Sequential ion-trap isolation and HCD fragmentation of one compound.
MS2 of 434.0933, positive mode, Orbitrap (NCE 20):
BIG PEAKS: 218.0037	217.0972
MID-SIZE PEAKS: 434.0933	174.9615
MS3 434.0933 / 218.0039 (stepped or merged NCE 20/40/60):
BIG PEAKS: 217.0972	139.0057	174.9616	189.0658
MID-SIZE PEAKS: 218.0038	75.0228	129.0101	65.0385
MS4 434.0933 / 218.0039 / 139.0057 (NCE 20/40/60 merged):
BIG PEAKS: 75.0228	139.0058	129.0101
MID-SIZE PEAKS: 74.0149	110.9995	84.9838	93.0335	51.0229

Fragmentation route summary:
C20H21ClN3O4S+, minus C12H12N2O2 gives C8H9ClNO2S+
1. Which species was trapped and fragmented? [M+H]+
2. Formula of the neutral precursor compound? C20H20ClN3O4S
3. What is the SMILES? C(COc1ccc(-c2ccc(OCC)cc2)nn1)NS(=O)(=O)c1ccccc1Cl
